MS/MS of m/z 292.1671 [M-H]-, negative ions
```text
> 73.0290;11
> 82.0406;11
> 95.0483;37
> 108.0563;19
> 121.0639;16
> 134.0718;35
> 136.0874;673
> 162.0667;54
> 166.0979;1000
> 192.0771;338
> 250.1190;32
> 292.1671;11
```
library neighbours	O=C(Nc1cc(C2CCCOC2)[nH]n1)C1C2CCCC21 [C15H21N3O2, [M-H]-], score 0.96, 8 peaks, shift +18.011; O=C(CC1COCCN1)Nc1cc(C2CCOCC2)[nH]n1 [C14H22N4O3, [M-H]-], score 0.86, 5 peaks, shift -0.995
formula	C15H23N3O3
rdbe	6
groups	amide, pyrazole
smiles	CC1CC(C)C(C(=O)Nc2cc(C3CCCOC3)[nH]n2)O1
name	3,5-dimethyl-N-[5-(oxan-3-yl)-1H-pyrazol-3-yl]oxolane-2-carboxamide
instrument	Orbitrap ID-X
collision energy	NCE 60%
